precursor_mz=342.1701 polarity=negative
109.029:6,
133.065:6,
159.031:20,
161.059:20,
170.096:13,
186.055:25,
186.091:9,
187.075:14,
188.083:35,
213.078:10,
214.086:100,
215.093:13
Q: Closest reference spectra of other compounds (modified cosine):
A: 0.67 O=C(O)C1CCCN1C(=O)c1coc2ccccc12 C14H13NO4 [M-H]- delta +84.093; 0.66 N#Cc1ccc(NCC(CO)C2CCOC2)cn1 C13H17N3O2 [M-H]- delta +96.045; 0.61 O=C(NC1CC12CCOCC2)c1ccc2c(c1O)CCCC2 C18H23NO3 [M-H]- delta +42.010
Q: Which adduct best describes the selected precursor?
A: [M-H]-
Q: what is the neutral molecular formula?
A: C20H25NO4
Q: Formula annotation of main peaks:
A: 214.086 C13H12NO2-, 188.083 C12H12O2-, 186.055 C11H8NO2-, 161.059 C10H9O2-, 159.031 C9H5NO2-
Q: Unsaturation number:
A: 9
Q: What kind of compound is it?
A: Benzenoids > Phenol ethers > Anisoles
Q: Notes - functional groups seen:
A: carboxylic acid; methoxy; nitrile; benzene ring
Q: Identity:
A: Cilomilast
Q: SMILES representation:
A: COc1ccc(C2(C#N)CCC(C(=O)O)CC2)cc1OC1CCCC1
Q: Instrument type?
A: Orbitrap ID-X
Q: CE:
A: 60% (normalized)
